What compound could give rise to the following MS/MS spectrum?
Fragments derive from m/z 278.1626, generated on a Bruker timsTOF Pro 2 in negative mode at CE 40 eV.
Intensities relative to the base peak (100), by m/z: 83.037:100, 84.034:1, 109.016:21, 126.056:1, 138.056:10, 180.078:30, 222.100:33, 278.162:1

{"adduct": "[M-H]-", "formula": "C13H21N5O2", "smiles": "CCN1CC(C(=O)Nc2ncnn2C(C)(C)C)CC1=O"}
